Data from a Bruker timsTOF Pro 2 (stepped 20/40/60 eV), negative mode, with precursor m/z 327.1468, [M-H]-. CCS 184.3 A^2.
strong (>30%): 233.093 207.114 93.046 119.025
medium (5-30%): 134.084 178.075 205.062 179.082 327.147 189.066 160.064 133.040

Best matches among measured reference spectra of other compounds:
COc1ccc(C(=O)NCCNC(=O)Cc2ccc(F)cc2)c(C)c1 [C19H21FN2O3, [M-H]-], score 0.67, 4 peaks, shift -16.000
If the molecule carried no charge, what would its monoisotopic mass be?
328.1535
Formula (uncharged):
C17H20N4O3
Which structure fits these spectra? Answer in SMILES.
CCNc1ccc(C(=O)OCC)cc1NC(=O)Cc1cncnc1
